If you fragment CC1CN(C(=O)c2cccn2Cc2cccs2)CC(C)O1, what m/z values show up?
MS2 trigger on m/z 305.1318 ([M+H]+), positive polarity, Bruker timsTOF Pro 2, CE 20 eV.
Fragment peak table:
Minor [≤ 5 %] at m/z 84.0447.
Intermediate [5–30 %] at m/z 142.0873,190.0328,221.1290,305.1317.
Dominant [> 30 %] at m/z 97.0114.
